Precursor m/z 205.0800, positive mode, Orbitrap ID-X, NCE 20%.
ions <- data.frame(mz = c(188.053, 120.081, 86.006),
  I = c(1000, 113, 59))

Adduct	[M+H]+
Candidate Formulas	C8H13FN2OS (-2.6 ppm), C5H11F3N2O3 (+2.7 ppm), C11H12N2S (+3.0 ppm); 4 CHNOPSFCl formulas within 5 ppm
Formula	C11H12N2S
Groups	primary amine, benzene ring, thiazole
Smiles	NC(Cc1ccccc1)c1nccs1
